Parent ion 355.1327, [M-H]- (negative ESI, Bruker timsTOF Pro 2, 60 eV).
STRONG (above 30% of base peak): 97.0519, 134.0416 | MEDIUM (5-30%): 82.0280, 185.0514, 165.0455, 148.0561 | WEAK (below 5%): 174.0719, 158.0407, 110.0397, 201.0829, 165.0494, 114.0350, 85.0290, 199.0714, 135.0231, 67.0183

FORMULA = C17H17FN6O2
SMILES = n1ccc(C2OCCC2C(=O)Nc2ncnn2C)n1-c1ccc(F)cc1
